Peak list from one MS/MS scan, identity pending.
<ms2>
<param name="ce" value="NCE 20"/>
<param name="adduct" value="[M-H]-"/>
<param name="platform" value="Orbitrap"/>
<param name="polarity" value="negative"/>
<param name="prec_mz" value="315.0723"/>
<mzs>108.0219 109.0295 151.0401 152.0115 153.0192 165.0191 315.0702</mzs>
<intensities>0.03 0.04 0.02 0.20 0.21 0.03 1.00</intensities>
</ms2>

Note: [M-H]- assumed; M = 315.0723 + 1.0073 = 316.0796 Da.
We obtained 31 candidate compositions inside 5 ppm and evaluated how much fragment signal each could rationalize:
C13H16O9 +0.5 ppm, 100%
C9H13ClN8O3 -1.1 ppm, 100%
C14H20O4S2 -2.3 ppm, 100%
C14H12N4O5 -3.8 ppm, 100%
C14H17FO5S +4.8 ppm, 100%
Tie-break: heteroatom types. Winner C13H16O9 (+0.5 ppm, RDBE 6); runner-up C14H20O4S2 needs more element kinds.
Fragments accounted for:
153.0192 C7H5O4-, loss of an anhydrohexose (C6H10O5)
152.0115 C7H4O4-, loss of C6H11O5
109.0295 C6H5O2-, loss of C7H10O7
Substructure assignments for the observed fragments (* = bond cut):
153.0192 *Oc1ccc(O)c(C(=O)O)c1
152.0115 *Oc1ccc(O)c(C(=O)O)c1
109.0295 *Oc1ccc(O)c(*)c1
What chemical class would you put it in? Organooxygen compounds / Carbohydrates and carbohydrate conjugates
Conclusion: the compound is C1(O)C(CO)OC(Oc2ccc(O)c(C(=O)O)c2)C(O)C1O, formula C13H16O9.
